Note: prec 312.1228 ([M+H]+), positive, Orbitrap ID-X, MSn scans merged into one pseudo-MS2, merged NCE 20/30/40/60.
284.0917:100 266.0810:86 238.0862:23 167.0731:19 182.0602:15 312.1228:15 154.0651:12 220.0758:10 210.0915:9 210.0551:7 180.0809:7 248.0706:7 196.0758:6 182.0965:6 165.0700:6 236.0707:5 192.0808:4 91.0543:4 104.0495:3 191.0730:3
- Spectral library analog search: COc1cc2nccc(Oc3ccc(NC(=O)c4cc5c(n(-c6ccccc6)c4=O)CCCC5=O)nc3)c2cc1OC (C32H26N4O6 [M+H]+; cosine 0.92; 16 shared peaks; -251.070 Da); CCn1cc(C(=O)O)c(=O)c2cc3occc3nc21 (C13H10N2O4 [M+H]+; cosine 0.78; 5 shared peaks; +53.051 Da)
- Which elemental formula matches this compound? C18H17NO4
- Precursor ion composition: C18H18NO4+
- Structure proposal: c12cc(C(=O)OCC)c(=O)n(-c3ccccc3)c1CCCC2=O
